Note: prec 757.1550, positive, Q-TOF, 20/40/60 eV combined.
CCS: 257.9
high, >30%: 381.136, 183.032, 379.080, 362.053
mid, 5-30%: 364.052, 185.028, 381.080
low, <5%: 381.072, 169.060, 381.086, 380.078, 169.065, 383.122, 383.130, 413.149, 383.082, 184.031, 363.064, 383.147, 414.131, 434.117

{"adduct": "[2M+H]+", "formula": "C16H15ClN4O5", "fragments": "379.080 C16H16ClN4O5+, 362.053 C16H13ClN3O5+, 183.032 C8H8ClN2O+", "rdbe": "11", "smiles": "O=C(CNc1ccc(Cl)c(C(N)=O)c1)Nc1ccc([N+](=O)[O-])cc1OC"}
